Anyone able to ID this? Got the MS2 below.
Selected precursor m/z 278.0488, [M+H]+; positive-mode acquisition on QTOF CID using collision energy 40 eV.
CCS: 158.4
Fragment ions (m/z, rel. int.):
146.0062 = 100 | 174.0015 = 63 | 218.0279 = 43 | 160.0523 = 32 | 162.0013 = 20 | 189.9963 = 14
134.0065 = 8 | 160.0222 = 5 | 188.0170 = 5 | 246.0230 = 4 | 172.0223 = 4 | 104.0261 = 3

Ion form [M+H]+; neutral M computed as 278.0488 - 1.0073 = 277.0415.
36 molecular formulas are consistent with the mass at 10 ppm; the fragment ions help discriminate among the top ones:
C7H10F3NO7 +2.1 ppm, 88%
C13H11NO4S +2.3 ppm, 100%
C6H14ClFN3O4P +7.5 ppm, 85%
C6H11F3N3O4P -8.7 ppm, 80%
Preferred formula C13H11NO4S -- +2.3 ppm, RDBE 9, strongest fragment support.
Observed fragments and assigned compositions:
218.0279 C11H8NO2S+, loss of C2H4O2
189.9963 C9H4NO2S+, loss of C4H8O2
174.0015 C9H4NOS+, loss of C4H8O3
162.0013 C8H4NOS+, loss of C5H8O3
146.0062 C8H4NS+, loss of C5H8O4
Q: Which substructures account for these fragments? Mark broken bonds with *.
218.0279 *c1nc(-c2ccc3c(c2)OCCO3)cs1
In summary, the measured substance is COC(=O)c1nc(-c2ccc3c(c2)OCCO3)cs1, of composition C13H11NO4S.
